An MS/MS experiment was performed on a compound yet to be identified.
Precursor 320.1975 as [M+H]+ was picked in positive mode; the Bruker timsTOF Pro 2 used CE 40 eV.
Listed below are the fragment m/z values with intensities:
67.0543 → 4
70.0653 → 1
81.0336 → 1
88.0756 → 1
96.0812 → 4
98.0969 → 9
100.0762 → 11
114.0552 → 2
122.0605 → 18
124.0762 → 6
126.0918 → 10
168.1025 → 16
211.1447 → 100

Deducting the [M+H]+ adduct from the precursor gives 320.1975 - 1.0073 = 319.1902 Da.
Within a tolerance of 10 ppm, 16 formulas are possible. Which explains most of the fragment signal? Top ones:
C14H26FN3O4 -1.6 ppm, 90%
C17H25N3O3 +2.0 ppm, 99%
C11H26N7O2P +5.2 ppm, 99%
C10H22FN9O2 +6.8 ppm, 99%
C14H29N3O3S -8.6 ppm, 90%
Result: C17H25N3O3 (+2.0 ppm, RDBE 7). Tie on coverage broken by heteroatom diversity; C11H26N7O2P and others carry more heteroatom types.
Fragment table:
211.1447 C11H19N2O2+, loss of C6H7NO
168.1025 C9H14NO2+, loss of C8H12N2O
126.0918 C7H12NO+, loss of C10H14N2O2
122.0605 C7H8NO+, loss of C10H18N2O2
100.0762 C5H10NO+, loss of C12H16N2O2; methylene-morpholinium
Fragment-to-structure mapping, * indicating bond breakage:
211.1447 *CN1CCCC(C(=O)N2CCOCC2)C1
126.0918 *CN1CCCC(C(*)=O)C1
122.0605 *Cc1ncc(C2CC2)o1
It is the C17H25N3O3 compound drawn as O=C(C1CCCN(Cc2ncc(C3CC3)o2)C1)N1CCOCC1.
